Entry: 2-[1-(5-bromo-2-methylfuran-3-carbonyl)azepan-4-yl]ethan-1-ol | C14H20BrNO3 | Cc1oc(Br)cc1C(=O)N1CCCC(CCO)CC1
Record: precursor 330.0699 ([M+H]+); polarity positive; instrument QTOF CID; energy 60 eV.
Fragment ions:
81.0719 : 2
91.0559 : 3
109.0279 : 2
110.0968 : 3
116.9338 : 45
130.9495 : 11
158.9448 : 15
186.9395 : 100
